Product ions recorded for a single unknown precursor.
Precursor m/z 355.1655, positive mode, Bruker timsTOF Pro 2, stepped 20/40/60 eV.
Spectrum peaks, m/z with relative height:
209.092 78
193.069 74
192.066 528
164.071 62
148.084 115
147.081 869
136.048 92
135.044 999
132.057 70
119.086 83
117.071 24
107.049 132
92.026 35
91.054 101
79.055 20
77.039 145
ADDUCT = [M+H]+
FORMULA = C20H22N2O4
SMILES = COc1ccccc1C(=O)NCC(=O)NC1CCCc2c(O)cccc21
NAME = N-(5-hydroxy-1,2,3,4-tetrahydronaphthalen-1-yl)-2-[(2-methoxyphenyl)formamido]acetamide
